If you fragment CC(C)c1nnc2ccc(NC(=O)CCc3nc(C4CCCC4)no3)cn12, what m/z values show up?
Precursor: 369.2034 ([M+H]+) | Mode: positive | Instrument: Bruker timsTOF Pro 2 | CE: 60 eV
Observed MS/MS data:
81.046 25 C4H5N2+
106.041 4 C5H4N3+
108.056 100 C5H6N3+
125.035 4 C5H5N2O2+
134.035 7 C6H4N3O+
161.047 3 C7H5N4O+
162.067 2 C8H8N3O+
177.114 2 C9H13N4+
190.062 7
203.093 5 C10H11N4O+
217.074 3
243.089 15
259.120 6
CCS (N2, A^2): 195.9
